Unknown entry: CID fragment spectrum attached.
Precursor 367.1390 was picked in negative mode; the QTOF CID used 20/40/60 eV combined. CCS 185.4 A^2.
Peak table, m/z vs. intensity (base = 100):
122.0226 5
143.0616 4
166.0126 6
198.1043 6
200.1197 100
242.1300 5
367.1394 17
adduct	[M-H]-
formula	C17H19F3N4O2
smiles	O=C(CC(=O)N1CCC(c2nc3ccccc3[nH]2)CC1)NCC(F)(F)F
